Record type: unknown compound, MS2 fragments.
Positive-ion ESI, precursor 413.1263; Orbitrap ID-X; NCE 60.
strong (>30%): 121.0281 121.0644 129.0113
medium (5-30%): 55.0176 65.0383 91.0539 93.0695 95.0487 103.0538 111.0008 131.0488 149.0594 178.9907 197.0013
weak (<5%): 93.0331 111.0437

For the [M+H]+ case the neutral comes to 413.1263 - 1.0073 = 412.1190 Da.
Neutral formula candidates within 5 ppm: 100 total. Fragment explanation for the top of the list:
C13H17FN10O3S +0.1 ppm, 100%
C15H20F4N4O3S -0.5 ppm, 100%
C14H21N8O3PS -1.1 ppm, 100%
C15H21ClN8O2S -1.6 ppm, 100%
C20H20N4O4S -3.6 ppm, 100%
Candidate C20H20N4O4S preferred (-3.6 ppm, RDBE 13); candidates such as C13H17FN10O3S achieve the same coverage only with more heteroatom kinds.
Consistent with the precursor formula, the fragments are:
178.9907 C7H3N2O2S+, loss of C13H18N2O2
149.0594 C9H9O2+, loss of C11H12N4O2S
131.0488 C9H7O+, loss of C11H14N4O3S
121.0644 C8H9O+, loss of C12H12N4O3S
121.0281 C7H5O2+, loss of C13H16N4O2S
103.0538 C8H7+, loss of C12H14N4O4S
93.0695 C7H9+, loss of C13H12N4O4S
91.0539 C7H7+, loss of C13H14N4O4S
65.0383 C5H5+, loss of C15H16N4O4S
Fragment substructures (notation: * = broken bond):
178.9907 *C(=O)c1cnc2sccn2c1=O
149.0594 *C(=O)c1ccccc1OCC
121.0644 *c1ccccc1OCC
121.0281 *Oc1ccccc1C(*)=O
With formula C20H20N4O4S, the structure that explains the spectrum is CCOc1ccccc1C(=O)N1CCN(C(=O)c2cnc3sccn3c2=O)CC1.
